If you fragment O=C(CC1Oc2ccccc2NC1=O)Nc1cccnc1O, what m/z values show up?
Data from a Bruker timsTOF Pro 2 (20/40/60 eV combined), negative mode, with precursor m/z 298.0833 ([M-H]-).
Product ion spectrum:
strong (>30%): 108.045 [C6H6NO-] 109.041 [C5H5N2O-] 118.030 [C7H4NO-] 119.027 [C6H3N2O-] 144.046 [C9H6NO-] 188.036 [C10H6NO3-] 189.033
medium (5-30%): 107.037 134.025 [C7H4NO2-] 135.019 [C6H3N2O2-] 145.043 [C8H5N2O-]
